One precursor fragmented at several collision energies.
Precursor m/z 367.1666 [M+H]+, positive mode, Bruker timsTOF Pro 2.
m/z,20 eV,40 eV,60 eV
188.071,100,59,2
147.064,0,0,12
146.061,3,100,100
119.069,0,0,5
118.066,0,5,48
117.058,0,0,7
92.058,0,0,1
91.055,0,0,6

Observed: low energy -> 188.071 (C11H10NO2+) base peak; high energy -> 146.061 (C9H8NO+) base peak.
Which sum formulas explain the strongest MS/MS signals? 188.071 C11H10NO2+, 146.061 C9H8NO+, 118.066 C8H8N+. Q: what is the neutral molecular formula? C21H22N2O4. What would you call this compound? methyl (2S)-2-[(1-acetyl-2,3-dihydro-1H-indol-5-yl)formamido]-3-phenylpropanoate. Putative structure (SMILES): O=C(C)N1CCc2cc(C(=O)NC(Cc3ccccc3)C(=O)OC)ccc21.
